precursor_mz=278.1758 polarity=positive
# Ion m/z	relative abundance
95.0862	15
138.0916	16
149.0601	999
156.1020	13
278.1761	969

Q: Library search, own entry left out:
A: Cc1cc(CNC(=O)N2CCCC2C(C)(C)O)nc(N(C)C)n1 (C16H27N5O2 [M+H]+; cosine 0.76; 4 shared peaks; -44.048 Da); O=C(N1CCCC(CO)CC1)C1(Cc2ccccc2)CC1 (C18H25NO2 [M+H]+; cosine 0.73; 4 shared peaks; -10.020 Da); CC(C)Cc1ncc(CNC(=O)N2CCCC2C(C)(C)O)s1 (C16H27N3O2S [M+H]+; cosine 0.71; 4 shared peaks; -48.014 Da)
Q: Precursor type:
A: [M+H]+
Q: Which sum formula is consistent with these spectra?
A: C16H23NO3
Q: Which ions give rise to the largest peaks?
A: 149.0601 C9H9O2+
Q: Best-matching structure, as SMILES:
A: COc1ccc(C(=O)N2CCC(CO)CC2C)c(C)c1
Q: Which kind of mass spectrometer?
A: Bruker timsTOF Pro 2
Q: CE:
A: 20 eV
Q: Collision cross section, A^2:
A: 165.4
